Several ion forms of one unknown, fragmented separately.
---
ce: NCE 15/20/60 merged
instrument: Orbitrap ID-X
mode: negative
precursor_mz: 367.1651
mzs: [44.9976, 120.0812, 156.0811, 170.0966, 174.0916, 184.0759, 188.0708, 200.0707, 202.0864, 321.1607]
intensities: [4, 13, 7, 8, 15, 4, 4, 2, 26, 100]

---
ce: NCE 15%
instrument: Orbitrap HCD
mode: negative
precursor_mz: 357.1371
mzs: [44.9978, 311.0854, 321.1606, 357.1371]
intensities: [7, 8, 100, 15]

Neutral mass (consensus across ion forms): 322.1669 from 367.1651 as [M+HCOO]-, 322.1677 from 357.1371 as [M+Cl]-
Question: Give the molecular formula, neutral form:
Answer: C20H22N2O2
Question: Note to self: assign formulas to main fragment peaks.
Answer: from the [M+Cl]- precursor, 321.1606 C20H21N2O2-
Question: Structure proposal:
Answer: Cc1cccc(C)c1NC(=O)C1CC(=O)N(Cc2ccccc2)C1
